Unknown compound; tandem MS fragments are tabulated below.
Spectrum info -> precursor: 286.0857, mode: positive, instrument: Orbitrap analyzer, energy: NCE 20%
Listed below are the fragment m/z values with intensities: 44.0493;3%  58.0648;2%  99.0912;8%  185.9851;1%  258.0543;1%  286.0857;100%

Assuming [M+H]+, subtracting the adduct gives 286.0857 - 1.0073 = 285.0784 Da for the neutral.
Mass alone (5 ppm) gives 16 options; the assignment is C11H15N3O4S, error +0.3 ppm, RDBE 6.
Fragment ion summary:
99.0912 C5H11N2+, loss of C6H5NO4S
44.0493 C2H6N+, loss of C9H10N2O4S
Structural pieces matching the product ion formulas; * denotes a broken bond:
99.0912 *N1CCCNCC1
With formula C11H15N3O4S, the structure that explains the spectrum is O=[N+]([O-])c1ccccc1S(=O)(=O)N1CCCNCC1.
